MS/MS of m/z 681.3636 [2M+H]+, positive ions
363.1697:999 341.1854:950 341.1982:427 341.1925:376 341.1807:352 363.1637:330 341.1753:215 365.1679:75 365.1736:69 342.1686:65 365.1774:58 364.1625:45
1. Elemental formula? C20H24N2O3
2. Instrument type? Bruker timsTOF Pro 2
3. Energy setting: 20 eV
4. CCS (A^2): 257.1
